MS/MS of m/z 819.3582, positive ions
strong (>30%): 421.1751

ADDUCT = [2M+Na]+
FORMULA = C22H26N2O5
RDBE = 11
INSTRUMENT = Bruker timsTOF Pro 2
COLLISION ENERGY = stepped 20/40/60 eV
CCS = 274.2
